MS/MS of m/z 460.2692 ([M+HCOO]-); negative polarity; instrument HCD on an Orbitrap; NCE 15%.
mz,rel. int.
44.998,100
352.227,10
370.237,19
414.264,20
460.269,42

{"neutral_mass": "415.2723", "formula": "C25H37NO4", "fragments": "414.264 C25H36NO4-; 370.237 C23H32NO3-; 352.227 C23H30NO2-", "neutral_losses": "CH2O2 (formic acid from the adduct) to 414.264", "groups": "amide, alcohol, benzene ring", "smiles": "C1C(O)C(C=CC(O)CCc2ccccc2)C(CC=CCCCC(=O)NCC)C1O", "name": "Bimatoprost"}
